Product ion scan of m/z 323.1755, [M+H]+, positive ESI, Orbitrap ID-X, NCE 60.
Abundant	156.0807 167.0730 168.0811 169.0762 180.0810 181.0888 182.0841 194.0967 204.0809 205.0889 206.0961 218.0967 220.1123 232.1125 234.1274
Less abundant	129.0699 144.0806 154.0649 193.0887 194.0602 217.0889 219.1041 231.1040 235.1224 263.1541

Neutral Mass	322.1681
Candidate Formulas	C20H22N2O2 (+0.3 ppm), C13H22N8S (-1.8 ppm), C14H28Cl2N4 (-2.7 ppm); 14 CHNOPSFCl formulas within 5 ppm
Formula	C20H22N2O2
Fragments	234.1274 C17H16N+, 220.1123 C16H14N+, 194.0967 C14H12N+, 181.0888 C13H11N+, 180.0810 C13H10N+, 168.0811 C12H10N+, 167.0730 C12H9N+, 156.0807 C11H10N+
Class	Akuammilan and related alkaloids
Np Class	Alkaloids; Tryptophan alkaloids
Name	Strictamine
Smiles	CC=C1CN2CCC34C(=Nc5ccccc53)C2CC1C4C(=O)OC
Main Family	Apocynaceae
